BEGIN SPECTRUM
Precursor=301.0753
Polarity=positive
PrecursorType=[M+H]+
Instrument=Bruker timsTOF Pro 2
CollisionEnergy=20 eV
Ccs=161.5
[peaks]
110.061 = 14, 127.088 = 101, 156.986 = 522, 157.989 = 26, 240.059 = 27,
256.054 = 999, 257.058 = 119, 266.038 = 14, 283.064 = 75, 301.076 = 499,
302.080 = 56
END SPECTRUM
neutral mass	300.0677
precursor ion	C13H15ClFN2O3+
fragments	283.064 C13H13ClFN2O2+, 256.054 C12H12ClFNO2+, 156.986 C7H3ClFO+, 127.088 C6H11N2O+
neutral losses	H2O (water) to 283.064; CH3NO (formamide (or NH3 + CO)) to 256.054
formula	C13H14ClFN2O3
rdbe	7
groups	amide, alcohol, benzene ring, piperidine, aryl fluoride, aryl chloride
smiles	NC(=O)C1(O)CCCN(C(=O)c2ccc(Cl)cc2F)C1
name	1-(4-chloro-2-fluorobenzoyl)-3-hydroxypiperidine-3-carboxamide
